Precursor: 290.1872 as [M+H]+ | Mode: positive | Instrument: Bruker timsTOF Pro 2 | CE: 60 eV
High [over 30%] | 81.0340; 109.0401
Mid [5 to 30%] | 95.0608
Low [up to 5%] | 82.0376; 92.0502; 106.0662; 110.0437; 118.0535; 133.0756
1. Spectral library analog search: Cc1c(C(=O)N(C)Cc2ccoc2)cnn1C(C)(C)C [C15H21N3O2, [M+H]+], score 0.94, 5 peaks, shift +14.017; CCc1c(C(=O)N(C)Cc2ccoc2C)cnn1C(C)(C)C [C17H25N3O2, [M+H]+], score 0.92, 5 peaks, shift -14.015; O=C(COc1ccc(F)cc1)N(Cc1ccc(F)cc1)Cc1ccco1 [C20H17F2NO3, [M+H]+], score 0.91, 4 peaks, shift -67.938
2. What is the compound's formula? C16H23N3O2
3. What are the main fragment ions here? 109.0401 C5H5N2O+, 81.0340 C5H5O+
4. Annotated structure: CCC(CC)n1nc(C(=O)N(C)Cc2ccoc2)cc1C
